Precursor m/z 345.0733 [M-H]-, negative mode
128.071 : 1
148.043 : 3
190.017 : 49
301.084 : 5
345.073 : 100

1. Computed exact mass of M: 346.0810
2. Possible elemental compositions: C11H17F3N2O5S (-1.3 ppm), C10H15N6O6P (+4.4 ppm), C14H19FN2O3S2 (-4.4 ppm); 54 CHNOPSFCl formulas within 5 ppm
3. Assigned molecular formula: C11H17F3N2O5S
4. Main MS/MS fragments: 301.084 C10H16F3N2O3S-; 190.017 C6H8NO4S-
5. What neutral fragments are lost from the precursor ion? CO2 (carbon dioxide) to 301.084
6. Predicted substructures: carboxylic acid; alcohol; sulfonamide; piperidine; pyrrolidine; trifluoromethyl
7. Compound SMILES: O=C(O)C1CCCN(S(=O)(=O)N2CCC(O)(C(F)(F)F)C2)C1
8. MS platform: Orbitrap ID-X
9. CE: NCE 20
